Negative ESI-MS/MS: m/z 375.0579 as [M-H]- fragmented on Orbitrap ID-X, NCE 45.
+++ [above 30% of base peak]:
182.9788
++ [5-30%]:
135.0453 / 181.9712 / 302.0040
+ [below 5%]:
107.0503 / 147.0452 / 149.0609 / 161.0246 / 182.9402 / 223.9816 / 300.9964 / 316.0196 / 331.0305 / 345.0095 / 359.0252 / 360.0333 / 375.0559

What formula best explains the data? C18H17ClN2O3S
Functional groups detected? amide, methoxy, benzene ring, thiazole, aryl chloride
Q: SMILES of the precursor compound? COc1ccc(CCC(=O)Nc2nc3ccc(Cl)cc3s2)cc1OC
